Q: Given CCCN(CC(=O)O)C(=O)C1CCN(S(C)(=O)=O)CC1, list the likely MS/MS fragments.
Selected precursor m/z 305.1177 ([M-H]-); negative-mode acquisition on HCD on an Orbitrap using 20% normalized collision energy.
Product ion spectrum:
78.985 43
93.996 7
116.071 43
120.012 4
154.123 2
188.038 13
261.127 52
305.117 100
